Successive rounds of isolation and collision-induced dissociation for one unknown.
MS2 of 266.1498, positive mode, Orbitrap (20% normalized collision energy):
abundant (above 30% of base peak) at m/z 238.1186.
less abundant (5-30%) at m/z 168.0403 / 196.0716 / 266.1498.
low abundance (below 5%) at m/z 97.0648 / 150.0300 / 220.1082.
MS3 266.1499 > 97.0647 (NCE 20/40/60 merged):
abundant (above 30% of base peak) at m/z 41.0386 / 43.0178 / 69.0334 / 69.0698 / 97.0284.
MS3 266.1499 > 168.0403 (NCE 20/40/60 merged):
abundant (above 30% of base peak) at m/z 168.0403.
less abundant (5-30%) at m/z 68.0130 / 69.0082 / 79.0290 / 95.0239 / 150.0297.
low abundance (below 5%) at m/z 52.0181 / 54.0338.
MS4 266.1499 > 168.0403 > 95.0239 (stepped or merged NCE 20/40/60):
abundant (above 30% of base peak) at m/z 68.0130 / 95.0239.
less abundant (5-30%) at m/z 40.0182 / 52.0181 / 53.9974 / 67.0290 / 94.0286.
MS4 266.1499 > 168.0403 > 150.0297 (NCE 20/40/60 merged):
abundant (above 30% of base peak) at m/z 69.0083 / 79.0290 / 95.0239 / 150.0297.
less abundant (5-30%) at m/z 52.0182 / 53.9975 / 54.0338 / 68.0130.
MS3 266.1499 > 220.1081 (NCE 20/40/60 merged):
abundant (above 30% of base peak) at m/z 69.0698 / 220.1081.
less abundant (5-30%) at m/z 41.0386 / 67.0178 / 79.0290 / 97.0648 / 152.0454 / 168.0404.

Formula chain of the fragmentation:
C13H20N3O3+ -(C7H11N3O2)-> C6H9O+
C13H20N3O3+ -(C7H14)-> C6H6N3O3+ -(C2H3NO2)-> C4H3N2O+
C13H20N3O3+ -(C7H14)-> C6H6N3O3+ -(H2O)-> C6H4N3O2+
C13H20N3O3+ -(C2H6O)-> C11H14N3O2+
Selected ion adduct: [M+H]+
Proposed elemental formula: C13H19N3O3
Compound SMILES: O=C(OCC)c1[nH]nc(NC(=O)C(C)C2CC2)c1C
